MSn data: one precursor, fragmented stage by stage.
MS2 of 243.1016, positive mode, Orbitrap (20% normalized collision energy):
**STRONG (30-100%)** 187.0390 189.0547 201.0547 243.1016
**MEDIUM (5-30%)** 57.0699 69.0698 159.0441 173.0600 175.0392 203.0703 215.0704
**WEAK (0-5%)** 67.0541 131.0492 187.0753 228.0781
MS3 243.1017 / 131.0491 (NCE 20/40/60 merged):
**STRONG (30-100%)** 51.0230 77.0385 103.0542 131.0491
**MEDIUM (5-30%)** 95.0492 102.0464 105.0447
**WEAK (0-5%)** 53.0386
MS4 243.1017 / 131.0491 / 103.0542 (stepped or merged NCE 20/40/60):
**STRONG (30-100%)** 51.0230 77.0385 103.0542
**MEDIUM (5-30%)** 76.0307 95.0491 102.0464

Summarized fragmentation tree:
C15H15O3+, minus C6H8O2 gives C9H7O+, minus CO gives C8H7+
Adduct	[M+H-H2O]+
Formula	C15H16O4
Smiles	C=C(C)C(O)Cc1c(OC)ccc2ccc(=O)oc12
Name	Auraptenol
